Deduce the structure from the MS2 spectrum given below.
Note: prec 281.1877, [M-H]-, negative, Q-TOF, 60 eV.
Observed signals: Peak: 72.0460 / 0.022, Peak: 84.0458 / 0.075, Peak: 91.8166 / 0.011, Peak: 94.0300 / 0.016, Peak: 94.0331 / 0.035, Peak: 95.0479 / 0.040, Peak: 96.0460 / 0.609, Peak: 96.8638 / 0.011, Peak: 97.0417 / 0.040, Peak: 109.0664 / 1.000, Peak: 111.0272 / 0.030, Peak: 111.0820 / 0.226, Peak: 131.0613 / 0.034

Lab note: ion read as [M-H]-, so M = 281.1877 + 1.0073 = 282.1950 Da.
Elemental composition C15H26N2O3 (+2.2 ppm, RDBE 4), picked from 10 formulas within 10 ppm.
Diagnostic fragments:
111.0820 C7H11O-, loss of C8H14N2O2
109.0664 C7H9O-, loss of C8H16N2O2
97.0417 C4H5N2O-, loss of C11H20O2
96.0460 C5H6NO-, loss of C10H19NO2
84.0458 C4H6NO-, loss of C11H19NO2
This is N-[(1-hydroxy-2,2-dimethylcyclopentyl)methyl]-2-(6-oxopiperidin-2-yl)acetamide (C15H26N2O3): CC1(C)CCCC1(O)CNC(=O)CC1CCCC(=O)N1
